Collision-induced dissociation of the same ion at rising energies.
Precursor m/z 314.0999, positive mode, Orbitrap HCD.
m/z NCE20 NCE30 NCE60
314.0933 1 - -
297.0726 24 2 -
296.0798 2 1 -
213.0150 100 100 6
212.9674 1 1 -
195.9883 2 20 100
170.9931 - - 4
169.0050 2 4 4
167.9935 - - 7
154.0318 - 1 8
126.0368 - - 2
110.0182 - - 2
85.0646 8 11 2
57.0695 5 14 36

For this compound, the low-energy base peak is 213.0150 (C8H9N2OS2+) and the high-energy base peak is 195.9883 (C8H6NOS2+).
1. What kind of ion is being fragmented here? [M+H]+
2. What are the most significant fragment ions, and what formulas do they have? 297.0726 C13H17N2O2S2+, 213.0150 C8H9N2OS2+, 195.9883 C8H6NOS2+, 85.0646 C5H9O+, 57.0695 C4H9+
3. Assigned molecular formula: C13H19N3O2S2
4. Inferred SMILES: Cc1sc(NC(=S)NC(=O)CC(C)C)c(C(N)=O)c1C
